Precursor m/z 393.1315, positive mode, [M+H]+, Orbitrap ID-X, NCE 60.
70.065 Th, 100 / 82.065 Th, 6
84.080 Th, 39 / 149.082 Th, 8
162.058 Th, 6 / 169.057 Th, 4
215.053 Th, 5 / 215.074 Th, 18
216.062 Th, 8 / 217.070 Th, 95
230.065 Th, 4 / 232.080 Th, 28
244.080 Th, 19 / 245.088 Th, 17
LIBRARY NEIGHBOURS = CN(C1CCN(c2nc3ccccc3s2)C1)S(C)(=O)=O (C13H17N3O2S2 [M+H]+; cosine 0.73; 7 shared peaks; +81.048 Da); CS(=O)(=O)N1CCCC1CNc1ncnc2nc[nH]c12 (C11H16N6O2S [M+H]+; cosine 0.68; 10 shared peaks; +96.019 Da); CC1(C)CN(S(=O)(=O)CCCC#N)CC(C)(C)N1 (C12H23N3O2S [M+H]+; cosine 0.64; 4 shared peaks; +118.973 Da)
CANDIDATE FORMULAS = C14H19F3N6O2S (0.0 ppm), C16H29Cl2F2O2P (-2.1 ppm), C15H24N2O8S (-2.8 ppm), C18H27Cl2FN2S (-3.5 ppm); 78 CHNOPSFCl formulas within 5 ppm
FORMULA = C14H19F3N6O2S
DIAGNOSTIC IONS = 70.065 = pyrrolinium (proline/pyrrolidine immonium)
SMILES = FC(F)(F)c1nnc2c(C)c(C)c(NCC3CCCN3S(C)(=O)=O)nn12
